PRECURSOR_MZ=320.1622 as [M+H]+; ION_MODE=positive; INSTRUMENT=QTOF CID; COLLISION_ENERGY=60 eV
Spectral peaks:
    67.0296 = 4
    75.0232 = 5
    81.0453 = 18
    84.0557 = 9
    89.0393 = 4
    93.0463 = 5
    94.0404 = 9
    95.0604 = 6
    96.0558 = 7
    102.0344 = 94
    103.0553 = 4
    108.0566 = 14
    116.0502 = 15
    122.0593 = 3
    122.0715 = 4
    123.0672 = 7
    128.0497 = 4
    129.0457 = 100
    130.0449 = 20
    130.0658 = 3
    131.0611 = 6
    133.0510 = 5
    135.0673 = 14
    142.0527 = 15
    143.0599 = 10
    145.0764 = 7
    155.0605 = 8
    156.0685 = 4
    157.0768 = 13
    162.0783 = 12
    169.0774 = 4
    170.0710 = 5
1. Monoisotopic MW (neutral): 319.1545
2. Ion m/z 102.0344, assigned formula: C7H4N+
3. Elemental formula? C17H17N7
4. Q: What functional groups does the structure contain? aniline nitrogen; nitrile; benzene ring; piperazine
5. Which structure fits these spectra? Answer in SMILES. Cc1nc2cncc(N3CCN(c4ccc(C#N)cc4)CC3)n2n1
